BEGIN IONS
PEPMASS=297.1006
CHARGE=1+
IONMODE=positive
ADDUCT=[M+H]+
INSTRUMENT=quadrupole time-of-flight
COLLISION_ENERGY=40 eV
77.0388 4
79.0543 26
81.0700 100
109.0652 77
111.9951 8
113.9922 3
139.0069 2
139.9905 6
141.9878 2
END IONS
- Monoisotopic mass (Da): 296.0928
- Suggest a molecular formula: C14H17ClN2O3
- Functional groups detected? ester, amide, methoxy, pyridine, aryl chloride
- Elucidated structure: COC(=O)C1CCCCC1NC(=O)c1ccc(Cl)cn1
